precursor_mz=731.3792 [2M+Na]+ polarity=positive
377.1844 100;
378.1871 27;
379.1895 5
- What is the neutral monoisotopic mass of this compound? 354.1943
- Molecular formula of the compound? C21H26N2O3
- Assign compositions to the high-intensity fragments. 377.1844 C21H26N2NaO3+
- MS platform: Bruker timsTOF Pro 2
- Collision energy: 40 eV
- CCS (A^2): 279.9
